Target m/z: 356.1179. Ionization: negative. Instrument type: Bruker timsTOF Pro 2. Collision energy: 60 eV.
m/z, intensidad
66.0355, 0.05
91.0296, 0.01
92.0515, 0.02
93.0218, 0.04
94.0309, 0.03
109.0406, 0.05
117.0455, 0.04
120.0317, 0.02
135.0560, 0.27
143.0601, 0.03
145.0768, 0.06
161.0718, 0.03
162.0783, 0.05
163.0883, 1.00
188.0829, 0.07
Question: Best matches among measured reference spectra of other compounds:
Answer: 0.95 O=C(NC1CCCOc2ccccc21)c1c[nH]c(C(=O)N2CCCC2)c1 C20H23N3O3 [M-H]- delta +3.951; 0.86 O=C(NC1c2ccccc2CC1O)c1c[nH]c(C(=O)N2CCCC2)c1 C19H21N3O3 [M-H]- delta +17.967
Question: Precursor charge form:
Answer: [M-H]-
Question: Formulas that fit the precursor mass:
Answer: C19H20ClN3O2 (+2.2 ppm), C14H20FN5O3S (-5.4 ppm), C8H19F4N5O6 (-5.5 ppm); 73 CHNOPSFCl formulas within 10 ppm
Question: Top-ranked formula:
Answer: C19H20ClN3O2
Question: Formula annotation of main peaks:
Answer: 188.0829 C10H10N3O-, 163.0883 C9H11N2O-, 145.0768 C9H9N2-, 143.0601 C9H7N2-, 135.0560 C7H7N2O-, 117.0455 C7H5N2-, 109.0406 C5H5N2O-, 66.0355 C4H4N-
Question: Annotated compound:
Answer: N-(4-chloro-2,3-dihydro-1H-inden-1-yl)-5-(pyrrolidine-1-carbonyl)-1H-pyrrole-3-carboxamide
Question: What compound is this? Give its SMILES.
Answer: O=C(NC1CCc2c(Cl)cccc21)c1c[nH]c(C(=O)N2CCCC2)c1
